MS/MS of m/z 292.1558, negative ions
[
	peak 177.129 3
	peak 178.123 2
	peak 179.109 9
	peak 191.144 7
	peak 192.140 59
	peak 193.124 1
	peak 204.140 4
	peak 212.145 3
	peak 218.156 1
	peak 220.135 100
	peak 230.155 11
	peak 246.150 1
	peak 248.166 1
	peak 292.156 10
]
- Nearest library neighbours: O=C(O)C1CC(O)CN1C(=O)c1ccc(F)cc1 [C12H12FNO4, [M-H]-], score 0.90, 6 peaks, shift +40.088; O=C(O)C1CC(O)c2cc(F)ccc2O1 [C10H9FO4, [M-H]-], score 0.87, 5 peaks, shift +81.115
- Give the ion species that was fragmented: [M-H]-
- Calc. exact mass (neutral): 293.1627
- Anyone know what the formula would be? C16H23NO4
- Which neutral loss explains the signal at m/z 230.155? CH2O3
- Can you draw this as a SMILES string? O=C(O)C1CC(O)CN1C(=O)C12CC3CC(CC(C3)C1)C2
- Instrument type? Bruker timsTOF Pro 2
- Energy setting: 40 eV
- CCS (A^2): 171.5
